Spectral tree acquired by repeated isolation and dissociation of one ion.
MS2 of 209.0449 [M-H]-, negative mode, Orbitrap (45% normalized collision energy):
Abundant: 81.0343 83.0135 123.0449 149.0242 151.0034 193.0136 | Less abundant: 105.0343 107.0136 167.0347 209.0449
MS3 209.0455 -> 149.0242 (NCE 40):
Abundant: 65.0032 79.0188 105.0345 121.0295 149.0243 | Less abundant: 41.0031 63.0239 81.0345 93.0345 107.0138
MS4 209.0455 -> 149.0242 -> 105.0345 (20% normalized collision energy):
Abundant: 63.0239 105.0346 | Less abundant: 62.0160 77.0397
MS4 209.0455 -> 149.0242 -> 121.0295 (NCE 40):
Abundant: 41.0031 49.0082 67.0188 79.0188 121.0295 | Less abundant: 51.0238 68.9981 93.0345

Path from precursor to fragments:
C10H9O5- -(C2H4O2)-> C8H5O3- -(CO2)-> C7H5O-
C10H9O5- -(C2H4O2)-> C8H5O3- -(CO)-> C7H5O2-
What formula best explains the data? C10H10O5. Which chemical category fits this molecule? Carbonyl compounds. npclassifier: Polyketides / Phloroglucinols. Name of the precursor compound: 2,4-Diacetylphloroglucinol. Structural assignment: Oc1cc(O)c(C(C)=O)c(O)c1C(C)=O.
